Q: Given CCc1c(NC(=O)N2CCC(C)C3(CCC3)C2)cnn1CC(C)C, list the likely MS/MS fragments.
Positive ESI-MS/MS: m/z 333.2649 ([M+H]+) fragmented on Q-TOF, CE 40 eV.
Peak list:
INTENSE (>30%): 138.0669 / 194.1295. MODERATE (5-30%): 140.1442. FAINT (<5%): 110.0356 / 81.0704.
CCS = 190.7
